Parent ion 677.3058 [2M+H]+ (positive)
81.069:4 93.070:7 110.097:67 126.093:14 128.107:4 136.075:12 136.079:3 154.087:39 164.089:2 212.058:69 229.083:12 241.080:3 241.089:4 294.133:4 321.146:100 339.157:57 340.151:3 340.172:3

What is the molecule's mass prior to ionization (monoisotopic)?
338.1491
Assigned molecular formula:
C17H18N6O2
Predicted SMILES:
N#Cc1cccnc1-n1cc(NC(=O)N2CCC3CCC(O)C32)cn1
Which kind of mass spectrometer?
Bruker timsTOF Pro 2
Energy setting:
60 eV
CCS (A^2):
245.8
